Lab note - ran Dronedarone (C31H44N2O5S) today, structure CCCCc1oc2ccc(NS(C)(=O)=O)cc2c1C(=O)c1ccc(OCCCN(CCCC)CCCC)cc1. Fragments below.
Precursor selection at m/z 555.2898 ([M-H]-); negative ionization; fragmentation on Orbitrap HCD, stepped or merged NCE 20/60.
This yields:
Tall [>30%]:
76.9698 93.0341 307.1201 308.1279 555.2876
Medium [5-30%]:
63.9620 78.9855 277.0733 305.1044 306.1124 320.1278 356.0585
